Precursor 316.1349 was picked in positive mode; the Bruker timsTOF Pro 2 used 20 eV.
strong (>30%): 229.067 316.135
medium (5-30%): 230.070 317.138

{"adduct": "[M+H]+", "neutral_mass": "315.1271", "candidate_formulas": "C9H20F2N5O3P (+1.4 ppm), C18H18FNO3 (+1.8 ppm), C21H17NO2 (+5.4 ppm), C10H23ClFN5OS (-6.2 ppm); 42 CHNOPSFCl formulas within 10 ppm", "formula": "C18H18FNO3", "smiles": "COc1ccc(-c2ccc(C(=O)N3CCOCC3)c(F)c2)cc1", "name": "4-{3-fluoro-4'-methoxy-[1,1'-biphenyl]-4-carbonyl}morpholine"}
